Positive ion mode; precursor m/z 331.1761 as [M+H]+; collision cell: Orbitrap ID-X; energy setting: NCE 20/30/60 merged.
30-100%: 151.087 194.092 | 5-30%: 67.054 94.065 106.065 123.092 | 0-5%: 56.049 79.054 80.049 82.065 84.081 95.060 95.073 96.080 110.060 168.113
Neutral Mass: 330.1692
Precursor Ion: C17H23N4O3+
Fragments: 194.092 C9H12N3O2+; 151.087 C8H11N2O+; 123.092 C7H11N2+; 106.065 C7H8N+; 94.065 C6H8N+; 84.081 C5H10N+; 82.065 C5H8N+; 67.054 C5H7+
Diagnostic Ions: 84.081 = tetrahydropyridinium (piperidine type)
Formula: C17H22N4O3
Rdbe: 9
Groups: methoxy, urea, benzene ring, piperidine
Name: 4-(5-AMINO-1,2-OXAZOL-3-YL)-N-(2-METHOXY-5-METHYLPHENYL)PIPERIDINE-1-CARBOXAMIDE
Smiles: COc1ccc(C)cc1NC(=O)N1CCC(c2cc(N)on2)CC1
